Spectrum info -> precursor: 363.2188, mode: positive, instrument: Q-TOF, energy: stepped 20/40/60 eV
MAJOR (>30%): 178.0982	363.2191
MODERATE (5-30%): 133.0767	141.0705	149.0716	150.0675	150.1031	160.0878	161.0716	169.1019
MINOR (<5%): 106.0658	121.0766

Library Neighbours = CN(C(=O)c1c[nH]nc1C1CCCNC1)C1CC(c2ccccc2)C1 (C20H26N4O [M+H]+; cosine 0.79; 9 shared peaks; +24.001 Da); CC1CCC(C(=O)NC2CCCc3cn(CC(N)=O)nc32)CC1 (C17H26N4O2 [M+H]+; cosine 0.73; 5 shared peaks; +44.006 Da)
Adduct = [M+H]+
Formula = C22H26N4O
Fragments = 178.0982 C9H12N3O+; 169.1019 C13H13+; 161.0716 C9H9N2O+; 141.0705 C11H9+; 133.0767 C8H9N2+
Smiles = CC(Cc1ccc2ccccc2c1)NC(=O)c1c[nH]nc1C1CCCNC1
